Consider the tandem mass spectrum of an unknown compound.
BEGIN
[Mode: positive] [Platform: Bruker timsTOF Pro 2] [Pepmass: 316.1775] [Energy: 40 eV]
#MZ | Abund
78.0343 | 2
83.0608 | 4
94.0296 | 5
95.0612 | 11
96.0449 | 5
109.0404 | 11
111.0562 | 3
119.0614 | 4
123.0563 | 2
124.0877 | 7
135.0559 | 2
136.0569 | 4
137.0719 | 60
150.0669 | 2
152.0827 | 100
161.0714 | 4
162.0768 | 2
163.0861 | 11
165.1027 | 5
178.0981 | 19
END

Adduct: [M+H]+
Neutral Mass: 315.1695
Precursor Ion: C16H22N5O2+
Fragments: 178.0981 C9H12N3O+; 163.0861 C9H11N2O+; 152.0827 C7H10N3O+; 137.0719 C7H9N2O+; 124.0877 C6H10N3+; 109.0404 C5H5N2O+; 95.0612 C5H7N2+; 94.0296 C5H4NO+
Formula: C16H21N5O2
Rdbe: 9
Groups: methoxy; aniline nitrogen; pyridine; piperazine; pyrimidine
Smiles: CCOc1cccc(N2CCN(c3nccc(OC)n3)CC2)n1
